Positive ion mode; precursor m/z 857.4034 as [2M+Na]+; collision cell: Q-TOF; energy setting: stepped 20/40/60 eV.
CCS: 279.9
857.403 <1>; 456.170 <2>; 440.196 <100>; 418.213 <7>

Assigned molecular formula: C22H28FN3O4. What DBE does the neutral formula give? 10.
